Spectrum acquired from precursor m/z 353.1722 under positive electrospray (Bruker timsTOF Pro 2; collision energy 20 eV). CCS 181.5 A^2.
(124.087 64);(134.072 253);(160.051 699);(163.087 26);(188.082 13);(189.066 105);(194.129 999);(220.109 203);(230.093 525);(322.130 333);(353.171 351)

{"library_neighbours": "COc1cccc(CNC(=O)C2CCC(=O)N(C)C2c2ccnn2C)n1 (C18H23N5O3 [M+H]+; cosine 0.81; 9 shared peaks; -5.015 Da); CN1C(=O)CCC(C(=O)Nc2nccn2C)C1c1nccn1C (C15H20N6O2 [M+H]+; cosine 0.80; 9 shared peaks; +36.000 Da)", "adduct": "[M+H]+", "candidate_formulas": "C18H20N6O2 (+0.4 ppm), C14H28N2O6S (-5.3 ppm), C26H21F (+6.2 ppm), C8H23F3N8O2S (+9.2 ppm); 59 CHNOPSFCl formulas within 10 ppm", "formula": "C18H20N6O2", "rdbe": "12", "groups": "amide; lactam; benzene ring; imidazole; pyrazole", "smiles": "CN1C(=O)CCC(C(=O)Nc2nc3ccccc3[nH]2)C1c1ccnn1C", "name": "(2S,3S)-N-(1H-1,3-benzodiazol-2-yl)-1-methyl-2-(1-methyl-1H-pyrazol-5-yl)-6-oxopiperidine-3-carboxamide"}
